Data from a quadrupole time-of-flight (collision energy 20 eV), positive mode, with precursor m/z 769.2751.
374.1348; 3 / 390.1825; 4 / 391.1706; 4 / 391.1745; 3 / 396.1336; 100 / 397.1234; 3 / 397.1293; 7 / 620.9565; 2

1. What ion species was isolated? [2M+Na]+
2. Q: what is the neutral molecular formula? C22H19N3O3
3. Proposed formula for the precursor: C44H38N6NaO6+
